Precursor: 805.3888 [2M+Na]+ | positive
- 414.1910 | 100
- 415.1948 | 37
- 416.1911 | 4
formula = C22H25N5O2
fragments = 414.1910 C22H25N5NaO2+
instrument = Bruker timsTOF Pro 2
collision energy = 40 eV
ccs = 278.2
